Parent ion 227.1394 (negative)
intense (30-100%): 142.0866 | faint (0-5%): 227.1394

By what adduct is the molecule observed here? [M-H]-. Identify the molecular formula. C11H20N2O3. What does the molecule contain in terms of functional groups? carboxylic acid, urea. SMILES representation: CC(C)NC(=O)NC1(C(=O)O)CCCCC1. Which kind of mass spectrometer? Orbitrap ID-X. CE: NCE 20.
